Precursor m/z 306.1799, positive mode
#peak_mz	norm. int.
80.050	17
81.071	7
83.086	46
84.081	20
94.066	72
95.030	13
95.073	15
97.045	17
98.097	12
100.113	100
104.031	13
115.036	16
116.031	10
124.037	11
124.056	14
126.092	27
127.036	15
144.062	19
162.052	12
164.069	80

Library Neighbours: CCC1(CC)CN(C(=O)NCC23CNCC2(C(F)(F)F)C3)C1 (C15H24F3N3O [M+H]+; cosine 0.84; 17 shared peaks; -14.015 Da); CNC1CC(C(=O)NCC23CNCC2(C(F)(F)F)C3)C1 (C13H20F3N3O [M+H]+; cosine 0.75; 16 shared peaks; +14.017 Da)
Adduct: [M+H]+
Candidate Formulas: C14H25F2N3S (-3.6 ppm), C14H22F3N3O (+3.7 ppm), C12H27N5S2 (+6.0 ppm), C17H21F2N3 (+7.4 ppm), C7H19F4N9 (+8.7 ppm); 16 CHNOPSFCl formulas within 10 ppm
Formula: C14H22F3N3O
Fragments: 164.069 C7H9F3N+; 100.113 C6H14N+; 83.086 C6H11+
Smiles: C(F)(F)(F)C12CNCC1(CNC(=O)N1CCC(C)CC1)C2
Name: rac-4-methyl-N-{[(1R,5S)-5-(trifluoromethyl)-3-azabicyclo[3.1.0]hexan-1-yl]methyl}piperidine-1-carboxamide
Instrument: Bruker timsTOF Pro 2
Collision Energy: 60 eV
Ccs: 166.1
